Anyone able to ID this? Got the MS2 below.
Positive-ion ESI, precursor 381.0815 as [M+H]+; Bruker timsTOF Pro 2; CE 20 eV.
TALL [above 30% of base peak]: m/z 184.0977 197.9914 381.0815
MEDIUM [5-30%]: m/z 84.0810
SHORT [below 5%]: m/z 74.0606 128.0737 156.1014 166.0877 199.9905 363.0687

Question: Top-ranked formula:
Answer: C17H21BrN2O3
Question: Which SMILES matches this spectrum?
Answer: Cc1cc(N2CC(C(=O)N3CCC(C)(O)C3)CC2=O)ccc1Br
